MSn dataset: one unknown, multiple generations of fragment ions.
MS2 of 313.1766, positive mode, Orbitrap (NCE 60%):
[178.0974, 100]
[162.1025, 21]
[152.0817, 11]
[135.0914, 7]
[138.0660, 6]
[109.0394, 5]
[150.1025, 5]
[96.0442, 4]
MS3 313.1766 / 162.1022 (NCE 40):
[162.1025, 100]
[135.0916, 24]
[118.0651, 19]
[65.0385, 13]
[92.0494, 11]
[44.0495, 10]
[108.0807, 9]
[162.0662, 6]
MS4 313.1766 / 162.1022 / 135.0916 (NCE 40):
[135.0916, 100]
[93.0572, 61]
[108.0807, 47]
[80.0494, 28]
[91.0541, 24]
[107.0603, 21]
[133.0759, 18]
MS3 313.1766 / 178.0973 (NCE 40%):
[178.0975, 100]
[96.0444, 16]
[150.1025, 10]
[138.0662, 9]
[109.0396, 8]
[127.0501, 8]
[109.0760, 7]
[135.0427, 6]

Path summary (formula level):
C16H21N6O+, minus C7H9N3O gives C9H12N3+, minus CHN gives C8H11N2+
C16H21N6O+, minus C7H9N3 gives C9H12N3O+
{"adduct": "[M+H]+", "formula": "C16H20N6O", "smiles": "COc1ccnc(N2CCN(c3cc(C4CC4)ncn3)CC2)n1"}
